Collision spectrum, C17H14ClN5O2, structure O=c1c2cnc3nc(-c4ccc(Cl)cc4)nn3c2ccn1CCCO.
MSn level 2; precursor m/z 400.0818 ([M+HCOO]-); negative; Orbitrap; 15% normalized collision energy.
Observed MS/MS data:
354.0738   1.000
298.0479   0.339
44.9976   0.272
